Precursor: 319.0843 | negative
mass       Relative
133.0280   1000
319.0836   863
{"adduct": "[M-H]-", "candidate_formulas": "C16H20Cl2F2 (+1.8 ppm), C17H12N4O3 (+2.0 ppm), C7H18F2N6O2S2 (+4.7 ppm), C12H12F4N4O2 (+6.1 ppm); 71 CHNOPSFCl formulas within 10 ppm", "formula": "C17H12N4O3", "precursor_ion": "C17H11N4O3-", "name": "2-methyl-3-[3-(6-oxo-1,6-dihydropyridin-3-yl)-1,2,4-oxadiazol-5-yl]-1,2-dihydroisoquinolin-1-one", "smiles": "Cn1c(-c2nc(-c3ccc(=O)[nH]c3)no2)cc2ccccc2c1=O", "instrument": "Bruker timsTOF Pro 2", "collision_energy": "20 eV", "ccs": "185.9"}
